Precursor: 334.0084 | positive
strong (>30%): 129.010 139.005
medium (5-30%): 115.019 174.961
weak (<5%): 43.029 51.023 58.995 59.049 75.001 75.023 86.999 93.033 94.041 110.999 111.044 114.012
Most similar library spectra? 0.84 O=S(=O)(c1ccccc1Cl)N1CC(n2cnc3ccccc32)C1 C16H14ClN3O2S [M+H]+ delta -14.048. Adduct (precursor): [M+H]+. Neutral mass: 333.0009. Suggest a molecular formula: C11H12ClN3O3S2. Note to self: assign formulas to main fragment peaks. 174.961 C6H4ClO2S+; 115.019 C3H5N3S+; 110.999 C6H4Cl+. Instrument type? Orbitrap ID-X. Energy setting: 60% (normalized).
